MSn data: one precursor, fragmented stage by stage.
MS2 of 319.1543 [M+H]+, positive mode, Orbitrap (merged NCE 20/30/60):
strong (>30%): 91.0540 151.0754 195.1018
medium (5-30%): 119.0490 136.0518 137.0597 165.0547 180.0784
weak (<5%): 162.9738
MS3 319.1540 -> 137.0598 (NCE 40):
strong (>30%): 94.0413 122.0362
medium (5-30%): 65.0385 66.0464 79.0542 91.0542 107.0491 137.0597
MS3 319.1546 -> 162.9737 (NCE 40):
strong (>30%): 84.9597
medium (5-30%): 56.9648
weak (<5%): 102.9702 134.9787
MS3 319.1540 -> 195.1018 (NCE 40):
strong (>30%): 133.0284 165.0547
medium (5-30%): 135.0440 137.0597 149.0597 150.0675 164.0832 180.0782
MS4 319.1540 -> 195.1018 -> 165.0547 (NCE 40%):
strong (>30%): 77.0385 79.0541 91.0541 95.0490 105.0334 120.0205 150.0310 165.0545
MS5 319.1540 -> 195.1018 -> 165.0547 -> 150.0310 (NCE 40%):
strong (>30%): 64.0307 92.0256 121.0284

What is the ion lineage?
C18H23O5+ -(C10H14O3)-> C8H9O2+
C18H23O5+ -(C7H8O2)-> C11H15O3+ -(C2H6)-> C9H9O3+ -(CH3)-> C8H6O3+
1. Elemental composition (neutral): C18H22O5
2. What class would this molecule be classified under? Phenylpropanoids and polyketides / Stilbenes
3. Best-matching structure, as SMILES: COc1ccc(CCc2cc(OC)c(OC)c(OC)c2)cc1O
4. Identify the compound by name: Erianin
5. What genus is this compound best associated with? Dendrobium
